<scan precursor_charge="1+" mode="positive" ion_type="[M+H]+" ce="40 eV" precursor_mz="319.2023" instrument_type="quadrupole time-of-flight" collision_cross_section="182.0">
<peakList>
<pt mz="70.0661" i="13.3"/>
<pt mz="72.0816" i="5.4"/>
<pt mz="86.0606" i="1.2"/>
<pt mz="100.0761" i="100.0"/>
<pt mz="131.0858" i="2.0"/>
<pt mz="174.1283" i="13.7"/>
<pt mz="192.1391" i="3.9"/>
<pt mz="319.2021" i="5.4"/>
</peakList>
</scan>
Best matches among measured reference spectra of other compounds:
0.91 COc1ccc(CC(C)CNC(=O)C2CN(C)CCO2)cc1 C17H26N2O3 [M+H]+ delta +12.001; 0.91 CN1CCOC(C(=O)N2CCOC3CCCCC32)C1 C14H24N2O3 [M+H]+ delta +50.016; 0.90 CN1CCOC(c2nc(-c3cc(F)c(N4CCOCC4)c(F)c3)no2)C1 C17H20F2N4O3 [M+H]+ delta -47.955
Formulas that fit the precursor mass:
C11H26N8OS (0.0 ppm), C15H27FN2O4 (-1.5 ppm), C18H26N2O3 (+2.1 ppm), C13H27ClN6O (+4.8 ppm); 17 CHNOPSFCl formulas within 10 ppm
What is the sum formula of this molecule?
C18H26N2O3
Which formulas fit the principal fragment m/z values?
192.1391 C12H18NO+, 174.1283 C12H16N+, 100.0761 C5H10NO+, 72.0816 C4H10N+, 70.0661 C4H8N+
Elucidated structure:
CN1CCOC(C(=O)N2CCC(c3ccccc3CO)CC2)C1
